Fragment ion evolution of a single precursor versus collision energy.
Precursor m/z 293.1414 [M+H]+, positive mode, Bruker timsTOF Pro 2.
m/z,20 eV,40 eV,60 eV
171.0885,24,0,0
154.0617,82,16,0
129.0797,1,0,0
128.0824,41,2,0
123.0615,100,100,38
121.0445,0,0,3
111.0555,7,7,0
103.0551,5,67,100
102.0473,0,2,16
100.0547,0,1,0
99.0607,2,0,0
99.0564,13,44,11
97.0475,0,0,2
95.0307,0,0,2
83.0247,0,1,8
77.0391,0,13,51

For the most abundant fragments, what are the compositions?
171.0885 C6H11N4O2+, 154.0617 C6H8N3O2+, 128.0824 C5H10N3O+, 123.0615 C8H8F+, 99.0564 C4H7N2O+, 77.0391 C6H5+
Which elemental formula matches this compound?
C14H17FN4O2
Identified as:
1-[1-(4-fluorophenyl)ethyl]-3-[2-(3-methyl-1,2,4-oxadiazol-5-yl)ethyl]urea
Please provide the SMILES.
Cc1noc(CCNC(=O)NC(C)c2ccc(F)cc2)n1
